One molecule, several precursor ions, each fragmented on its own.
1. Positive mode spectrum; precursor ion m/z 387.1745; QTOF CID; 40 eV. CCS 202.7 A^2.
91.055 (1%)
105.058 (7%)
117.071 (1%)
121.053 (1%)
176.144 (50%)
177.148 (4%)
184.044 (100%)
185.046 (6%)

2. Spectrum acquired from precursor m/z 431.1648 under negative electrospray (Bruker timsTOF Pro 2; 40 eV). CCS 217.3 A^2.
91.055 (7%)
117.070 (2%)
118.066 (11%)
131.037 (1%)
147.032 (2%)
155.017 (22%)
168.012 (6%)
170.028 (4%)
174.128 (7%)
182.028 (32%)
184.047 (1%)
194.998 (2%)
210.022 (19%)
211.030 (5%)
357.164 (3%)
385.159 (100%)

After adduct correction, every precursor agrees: 386.1672 from 387.1745 as [M+H]+; 386.1666 from 431.1648 as [M+HCOO]-.
What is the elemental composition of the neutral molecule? C21H26N2O3S. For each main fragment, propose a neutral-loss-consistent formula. from the [M+H]+ precursor, 184.044 C8H10NO2S+; 176.144 C12H18N+; 105.058 C7H7N+. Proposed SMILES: CS(=O)(=O)c1ccc(NCC(=O)N2CCC(Cc3ccccc3)CC2)cc1. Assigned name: 1-(4-benzylpiperidin-1-yl)-2-[(4-methanesulfonylphenyl)amino]ethan-1-one.
